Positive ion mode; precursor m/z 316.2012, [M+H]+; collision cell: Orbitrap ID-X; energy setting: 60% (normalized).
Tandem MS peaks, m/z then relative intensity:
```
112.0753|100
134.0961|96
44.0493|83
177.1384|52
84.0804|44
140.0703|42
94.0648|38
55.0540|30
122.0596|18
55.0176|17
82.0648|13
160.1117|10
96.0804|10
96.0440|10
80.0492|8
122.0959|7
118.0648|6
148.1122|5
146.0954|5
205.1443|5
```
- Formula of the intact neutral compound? C18H25N3O2
- Functional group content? amide, lactam, pyridine, piperidine
- Assigned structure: C1CC(Cc2cccnc2)CCN1C(=O)C1CCN(C)C(=O)C1
